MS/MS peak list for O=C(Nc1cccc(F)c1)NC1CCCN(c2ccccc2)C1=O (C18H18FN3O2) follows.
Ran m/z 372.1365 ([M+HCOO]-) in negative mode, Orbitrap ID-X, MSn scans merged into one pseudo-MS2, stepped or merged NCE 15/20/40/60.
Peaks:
|| MZ || intensity ||
|| 41.998 || 37 ||
|| 44.998 || 34 ||
|| 67.019 || 6 ||
|| 92.050 || 13 ||
|| 110.025 || 6 ||
|| 110.041 || 44 ||
|| 118.066 || 16 ||
|| 159.093 || 22 ||
|| 187.051 || 13 ||
|| 192.034 || 7 ||
|| 215.082 || 12 ||
|| 326.130 || 100 ||
